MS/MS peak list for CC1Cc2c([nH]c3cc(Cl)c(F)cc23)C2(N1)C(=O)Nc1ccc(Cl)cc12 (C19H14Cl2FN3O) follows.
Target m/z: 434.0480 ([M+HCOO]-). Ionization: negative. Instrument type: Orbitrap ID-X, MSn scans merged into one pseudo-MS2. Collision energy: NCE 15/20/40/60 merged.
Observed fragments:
>30% | 388.041 [C19H13Cl2FN3O-]
5-30% | 329.004 [C17H8Cl2FN2-],331.991,344.998,345.035 [C18H12Cl2FN2-]
<5% | 344.014,345.994,360.046 [C18H13Cl2FN3-]
